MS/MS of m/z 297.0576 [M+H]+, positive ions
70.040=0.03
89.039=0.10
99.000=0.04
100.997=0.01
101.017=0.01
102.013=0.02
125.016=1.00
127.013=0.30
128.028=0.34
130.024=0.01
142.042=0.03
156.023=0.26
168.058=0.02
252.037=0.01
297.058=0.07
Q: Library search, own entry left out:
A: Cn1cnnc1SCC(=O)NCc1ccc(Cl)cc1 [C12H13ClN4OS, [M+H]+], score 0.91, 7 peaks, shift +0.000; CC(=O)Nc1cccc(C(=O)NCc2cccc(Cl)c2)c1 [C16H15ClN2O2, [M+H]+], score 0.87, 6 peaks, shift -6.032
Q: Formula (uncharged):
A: C12H13ClN4OS
Q: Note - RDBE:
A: 8
Q: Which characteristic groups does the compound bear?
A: amide; thioether; benzene ring; aryl chloride
Q: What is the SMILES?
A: CC(Sc1nnc[nH]1)C(=O)NCc1ccc(Cl)cc1
Q: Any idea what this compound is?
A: N-[(4-chlorophenyl)methyl]-2-(4H-1,2,4-triazol-3-ylsulfanyl)propanamide
Q: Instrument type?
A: Bruker timsTOF Pro 2
Q: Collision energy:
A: 20/40/60 eV combined
Q: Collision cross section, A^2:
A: 172.0
